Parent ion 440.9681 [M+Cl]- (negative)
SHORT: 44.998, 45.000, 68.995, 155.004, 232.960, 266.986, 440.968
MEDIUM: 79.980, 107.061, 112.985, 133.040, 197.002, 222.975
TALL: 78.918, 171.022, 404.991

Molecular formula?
C17H15BrN2O3S
Assign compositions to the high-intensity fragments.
404.991 C17H14BrN2O3S-, 222.975 C10H8BrO-, 79.980 H2NO2S-, 78.918 Br-
Translate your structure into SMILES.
NS(=O)(=O)c1cccc(NC(=O)C2C3Cc4c(Br)cccc4C32)c1
MS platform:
Orbitrap ID-X
Collision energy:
stepped or merged NCE 15/20/60
